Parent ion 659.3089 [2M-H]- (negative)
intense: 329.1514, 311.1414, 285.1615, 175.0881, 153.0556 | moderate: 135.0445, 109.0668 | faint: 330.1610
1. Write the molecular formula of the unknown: C18H22N2O4
2. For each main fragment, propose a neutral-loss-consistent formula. 329.1514 C18H21N2O4-, 311.1414 C18H19N2O3-, 285.1615 C17H21N2O2-, 175.0881 C10H11N2O-, 153.0556 C8H9O3-, 135.0445 C8H7O2-, 109.0668 C7H9O-
3. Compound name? 1-({[3-(2-oxopyrrolidin-1-yl)phenyl]carbamoyl}methyl)cyclopentane-1-carboxylic acid
4. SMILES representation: O=C(CC1(C(=O)O)CCCC1)Nc1cccc(N2CCCC2=O)c1
5. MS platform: Bruker timsTOF Pro 2
6. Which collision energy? 60 eV
7. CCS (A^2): 244.0
